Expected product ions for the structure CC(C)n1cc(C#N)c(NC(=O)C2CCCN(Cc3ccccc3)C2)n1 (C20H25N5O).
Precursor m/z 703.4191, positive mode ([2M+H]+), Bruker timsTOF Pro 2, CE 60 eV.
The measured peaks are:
82.065 : 91 [C5H8N+] / 91.054 : 112 [C7H7+] / 110.061 : 78 [C6H8NO+] / 174.128 : 216 [C12H16N+] / 191.095 : 48 / 202.123 : 552 [C13H16NO+] / 217.147 : 53 [C12H17N4+] / 260.148 : 75 / 334.204 : 37 [C20H24N5+] / 352.212 : 999 [C20H26N5O+]
CCS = 272.8
